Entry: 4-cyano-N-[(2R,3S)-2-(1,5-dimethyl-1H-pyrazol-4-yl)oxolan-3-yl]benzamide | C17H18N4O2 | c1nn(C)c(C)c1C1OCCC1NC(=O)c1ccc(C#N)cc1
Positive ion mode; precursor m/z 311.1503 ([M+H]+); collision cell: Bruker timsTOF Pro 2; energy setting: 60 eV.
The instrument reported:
75.0236 ; intensité 5 (C6H3+) / 97.0762 ; intensité 4 (C5H9N2+) / 102.0341 ; intensité 100 (C7H4N+) / 109.0765 ; intensité 6 (C6H9N2+) / 120.0448 ; intensité 3 (C7H6NO+)
